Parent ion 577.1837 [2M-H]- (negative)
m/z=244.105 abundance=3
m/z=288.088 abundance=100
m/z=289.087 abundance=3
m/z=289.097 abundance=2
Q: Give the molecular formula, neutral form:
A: C15H15NO5
Q: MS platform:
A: Bruker timsTOF Pro 2
Q: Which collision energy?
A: 40 eV
Q: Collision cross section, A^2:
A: 223.4
